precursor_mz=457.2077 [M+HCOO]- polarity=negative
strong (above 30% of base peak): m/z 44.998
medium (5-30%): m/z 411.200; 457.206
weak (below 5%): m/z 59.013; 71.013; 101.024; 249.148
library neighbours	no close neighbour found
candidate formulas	C15H30F6N4S (-0.1 ppm), C21H32O8 (-0.5 ppm), C18H32F3N2O3P (-1.9 ppm), C22H28N4O4 (-3.8 ppm); 48 CHNOPSFCl formulas within 5 ppm
formula	C21H32O8
fragments	411.200 C21H31O8-, 59.013 C2H3O2-, 44.998 CHO2-
class	Prenol lipids / Terpene lactones
np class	Terpenoids / Sesquiterpenoids / Germacrane sesquiterpenoids
name	sonchuside A
smiles	CC1=CCC(OC2OC(CO)C(O)C(O)C2O)C(C)=CC2OC(=O)C(C)C2CC1
main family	Asteraceae
instrument	Orbitrap ID-X
collision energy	NCE 20/30/60 merged
